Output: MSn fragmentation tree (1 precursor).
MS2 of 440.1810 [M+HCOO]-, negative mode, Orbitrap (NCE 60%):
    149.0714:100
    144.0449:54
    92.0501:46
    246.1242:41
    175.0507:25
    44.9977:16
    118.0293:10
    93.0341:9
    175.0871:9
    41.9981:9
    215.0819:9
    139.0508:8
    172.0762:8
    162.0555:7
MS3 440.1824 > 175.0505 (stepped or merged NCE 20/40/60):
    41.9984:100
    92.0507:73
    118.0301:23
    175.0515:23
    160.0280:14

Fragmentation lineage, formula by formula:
C23H26N3O6- -(C14H19NO4)-> C9H7N2O2-
- Which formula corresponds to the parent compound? C22H25N3O4
- Identify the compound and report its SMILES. c1cccc(C(=O)N2CCCC2C(=O)Nc2cccc(C(=O)NC)c2)c1OCC
